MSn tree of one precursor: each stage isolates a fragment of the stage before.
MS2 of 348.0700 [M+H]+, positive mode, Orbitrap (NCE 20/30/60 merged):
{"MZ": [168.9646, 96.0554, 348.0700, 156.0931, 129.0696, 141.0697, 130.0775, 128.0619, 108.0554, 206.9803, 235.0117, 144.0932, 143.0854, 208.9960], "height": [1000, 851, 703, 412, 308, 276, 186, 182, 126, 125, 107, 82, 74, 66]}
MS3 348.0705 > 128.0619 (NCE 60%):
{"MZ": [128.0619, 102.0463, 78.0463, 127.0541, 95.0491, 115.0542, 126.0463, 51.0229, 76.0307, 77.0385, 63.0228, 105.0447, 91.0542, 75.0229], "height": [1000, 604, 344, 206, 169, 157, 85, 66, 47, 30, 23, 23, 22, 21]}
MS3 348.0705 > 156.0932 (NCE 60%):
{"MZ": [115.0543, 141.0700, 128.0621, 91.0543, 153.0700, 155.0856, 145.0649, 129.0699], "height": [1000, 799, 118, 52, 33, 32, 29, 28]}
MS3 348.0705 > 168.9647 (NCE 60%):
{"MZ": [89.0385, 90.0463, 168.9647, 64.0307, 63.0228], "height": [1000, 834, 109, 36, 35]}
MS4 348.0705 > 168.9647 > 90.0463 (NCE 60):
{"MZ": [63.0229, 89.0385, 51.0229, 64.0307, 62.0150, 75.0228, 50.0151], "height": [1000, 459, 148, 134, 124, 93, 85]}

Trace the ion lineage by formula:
C16H19BrN3O+ -(C4H7BrN3O)-> C12H12+
C16H19BrN3O+ -(C9H13N3O)-> C7H6Br+
- MolecularFormula: C16H18BrN3O
- SMILES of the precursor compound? Brc1cccc(C2(CNc3ncccn3)CCOCC2)c1
